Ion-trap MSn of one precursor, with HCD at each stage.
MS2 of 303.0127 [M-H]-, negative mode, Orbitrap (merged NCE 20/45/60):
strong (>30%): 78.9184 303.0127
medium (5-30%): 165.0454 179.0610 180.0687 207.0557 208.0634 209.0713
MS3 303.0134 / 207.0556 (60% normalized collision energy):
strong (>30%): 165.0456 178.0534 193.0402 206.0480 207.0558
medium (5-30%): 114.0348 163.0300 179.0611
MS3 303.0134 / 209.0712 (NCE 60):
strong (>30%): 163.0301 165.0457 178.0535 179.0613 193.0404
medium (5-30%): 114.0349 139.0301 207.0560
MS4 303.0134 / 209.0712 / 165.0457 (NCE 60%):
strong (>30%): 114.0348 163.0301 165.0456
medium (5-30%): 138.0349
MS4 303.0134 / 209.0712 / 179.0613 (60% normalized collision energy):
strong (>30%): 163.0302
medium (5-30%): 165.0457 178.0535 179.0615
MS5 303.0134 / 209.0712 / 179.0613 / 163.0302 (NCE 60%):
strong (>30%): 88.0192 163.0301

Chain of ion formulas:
C14H12BrN2O-, minus CH5Br gives C13H7N2O-
C14H12BrN2O-, minus CH3Br gives C13H9N2O-, minus C2H4O gives C11H5N2-
C14H12BrN2O-, minus CH3Br gives C13H9N2O-, minus CH2O gives C12H7N2-, minus CH4 gives C11H3N2-
Suggest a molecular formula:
C14H13BrN2O
To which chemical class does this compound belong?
Phenylpropanes
Suggested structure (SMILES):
CC(C)(C)c1cc(C=C(C#N)C#N)cc(Br)c1O
